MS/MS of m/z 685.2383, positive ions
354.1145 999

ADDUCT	[2M+Na]+
FORMULA	C18H21NO3S
FRAGMENTS	354.1145 C18H21NNaO3S+
INSTRUMENT	Bruker timsTOF Pro 2
COLLISION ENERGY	40 eV
CCS	256.2
